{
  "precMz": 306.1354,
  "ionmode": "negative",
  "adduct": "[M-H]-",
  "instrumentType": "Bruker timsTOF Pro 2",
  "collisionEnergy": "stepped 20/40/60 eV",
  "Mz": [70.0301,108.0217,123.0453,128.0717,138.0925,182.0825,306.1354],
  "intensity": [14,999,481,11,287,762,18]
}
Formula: C16H21NO5
Groups: carboxylic acid, amide, methoxy, benzene ring, piperidine
Name: 1-[3-(2-methoxyphenoxy)propanoyl]piperidine-3-carboxylic acid
Smiles: COc1ccccc1OCCC(=O)N1CCCC(C(=O)O)C1
